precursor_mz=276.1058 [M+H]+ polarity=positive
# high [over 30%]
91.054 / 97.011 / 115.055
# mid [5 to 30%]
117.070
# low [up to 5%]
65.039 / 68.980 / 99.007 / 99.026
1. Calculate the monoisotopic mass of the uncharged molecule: 275.0980
2. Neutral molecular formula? C15H17NO2S
3. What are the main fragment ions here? 117.070 C9H9+, 115.055 C9H7+, 97.011 C5H5S+, 91.054 C7H7+
4. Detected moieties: amide, alcohol, benzene ring, thiophene
5. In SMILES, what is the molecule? O=C(Cc1cccs1)NCC(O)Cc1ccccc1
6. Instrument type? Bruker timsTOF Pro 2
7. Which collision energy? 60 eV
8. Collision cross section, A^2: 164.1
